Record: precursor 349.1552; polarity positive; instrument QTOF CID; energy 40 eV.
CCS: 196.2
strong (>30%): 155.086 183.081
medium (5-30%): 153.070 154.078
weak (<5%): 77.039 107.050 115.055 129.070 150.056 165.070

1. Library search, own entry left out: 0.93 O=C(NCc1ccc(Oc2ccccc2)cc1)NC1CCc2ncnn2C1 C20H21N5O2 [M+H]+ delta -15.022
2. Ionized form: [M+H]+
3. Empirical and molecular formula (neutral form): C21H20N2O3
4. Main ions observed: 183.081 C13H11O+; 155.086 C12H11+; 154.078 C12H10+; 153.070 C12H9+; 77.039 C6H5+
5. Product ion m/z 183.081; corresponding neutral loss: C8H10N2O2
6. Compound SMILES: c1ccccc1Oc1ccc(CNC(=O)c2cn(C)c(C)cc2=O)cc1
